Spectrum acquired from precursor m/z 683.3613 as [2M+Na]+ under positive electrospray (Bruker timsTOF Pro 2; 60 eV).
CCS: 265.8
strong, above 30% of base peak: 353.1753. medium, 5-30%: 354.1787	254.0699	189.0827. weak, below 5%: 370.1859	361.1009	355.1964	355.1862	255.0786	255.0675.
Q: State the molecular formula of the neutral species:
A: C18H23FN4O
Q: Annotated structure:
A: CC1CCCN(C(=O)NC(c2ccc(F)cc2)c2ccn(C)n2)C1
